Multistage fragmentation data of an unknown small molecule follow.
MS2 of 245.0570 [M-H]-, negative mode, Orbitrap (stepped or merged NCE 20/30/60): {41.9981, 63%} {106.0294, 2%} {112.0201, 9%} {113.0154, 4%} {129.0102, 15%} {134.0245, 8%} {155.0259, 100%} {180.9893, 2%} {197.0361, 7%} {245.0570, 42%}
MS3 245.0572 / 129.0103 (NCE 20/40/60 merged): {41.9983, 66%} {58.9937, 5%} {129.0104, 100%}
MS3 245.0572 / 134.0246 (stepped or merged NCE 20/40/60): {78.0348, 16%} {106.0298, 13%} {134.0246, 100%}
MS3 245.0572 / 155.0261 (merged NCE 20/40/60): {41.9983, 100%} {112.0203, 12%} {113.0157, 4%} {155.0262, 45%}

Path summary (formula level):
C9H10FN2O5-, minus C5H8O3 gives C4H2FN2O2-
C9H10FN2O5-, minus C3H6O3 gives C6H4FN2O2-
Q: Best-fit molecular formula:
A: C9H11FN2O5
Q: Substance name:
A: floxuridine
Q: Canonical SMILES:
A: O=c1[nH]c(=O)n(C2CC(O)C(CO)O2)cc1F
